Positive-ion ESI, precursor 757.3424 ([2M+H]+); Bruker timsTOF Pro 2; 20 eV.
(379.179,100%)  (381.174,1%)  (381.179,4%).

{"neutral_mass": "378.1692", "formula": "C21H22N4O3"}
